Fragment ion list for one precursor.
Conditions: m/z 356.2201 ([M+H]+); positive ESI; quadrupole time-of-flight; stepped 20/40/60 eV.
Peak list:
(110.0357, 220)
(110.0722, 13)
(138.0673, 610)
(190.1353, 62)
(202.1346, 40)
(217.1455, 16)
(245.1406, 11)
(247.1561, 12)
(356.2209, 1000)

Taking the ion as [M+H]+, the neutral mass is 356.2201 - 1.0073 = 355.2128 Da.
The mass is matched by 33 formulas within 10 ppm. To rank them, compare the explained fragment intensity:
C15H26FN7O2 -1.1 ppm, 100%
C18H25N7O +2.2 ppm, 100%
C16H30N5O2P -2.5 ppm, 100%
C22H29NO3 -5.4 ppm, 100%
Coverage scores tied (C18H25N7O, C22H29NO3); formula set to C18H25N7O (+2.2 ppm, RDBE 10).
Annotated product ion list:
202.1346 C12H16N3+, loss of C6H10N4O
190.1353 C11H16N3+, loss of C7H10N4O
138.0673 C6H8N3O+, loss of C12H18N4
110.0357 C4H4N3O+, loss of C14H22N4
Structure: CCn1nc(C)c(C(=O)N2CC(c3nc(C4CC4)n[nH]3)C(C3CC3)C2)n1 (C18H25N7O).
